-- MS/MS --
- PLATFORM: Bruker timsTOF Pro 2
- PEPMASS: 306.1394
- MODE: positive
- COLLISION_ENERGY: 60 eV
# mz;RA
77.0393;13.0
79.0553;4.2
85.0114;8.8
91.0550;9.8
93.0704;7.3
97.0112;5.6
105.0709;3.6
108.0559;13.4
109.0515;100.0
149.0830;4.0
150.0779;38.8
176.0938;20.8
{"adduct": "[M+H]+", "neutral_mass": "305.1310", "formula": "C14H19N5OS", "fragments": "176.0938 C8H10N5+, 150.0779 C6H8N5+, 91.0550 C7H7+, 85.0114 C4H5S+, 77.0393 C6H5+", "smiles": "Cc1cc(NC2CCOC3(CCSC3)C2)n2ncnc2n1"}
